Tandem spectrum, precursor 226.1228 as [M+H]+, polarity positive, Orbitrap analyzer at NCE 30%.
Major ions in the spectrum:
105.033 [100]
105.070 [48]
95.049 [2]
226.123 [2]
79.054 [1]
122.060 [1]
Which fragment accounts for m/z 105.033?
C7H5O+
Any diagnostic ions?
105.033 = benzoyl
Formula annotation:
C15H15NO
Identify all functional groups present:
amide, benzene ring
Which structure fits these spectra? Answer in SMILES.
O=C(NCCc1ccccc1)c1ccccc1
What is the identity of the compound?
N-phenethylbenzamide
